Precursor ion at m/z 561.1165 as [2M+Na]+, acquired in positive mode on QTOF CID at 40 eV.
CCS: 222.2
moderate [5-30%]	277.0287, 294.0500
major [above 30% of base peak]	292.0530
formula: C11H12FN3O2S
